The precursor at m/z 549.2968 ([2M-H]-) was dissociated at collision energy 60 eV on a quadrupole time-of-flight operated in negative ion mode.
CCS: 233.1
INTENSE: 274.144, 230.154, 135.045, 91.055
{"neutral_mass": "275.1521", "formula": "C16H21NO3", "precursor_ion": "C32H41N2O6-", "fragments": "274.144 C16H20NO3-; 230.154 C15H20NO-; 91.055 C7H7-", "smiles": "c1cc(CC(=O)NCC2CCCCC2)cc(C(=O)O)c1"}
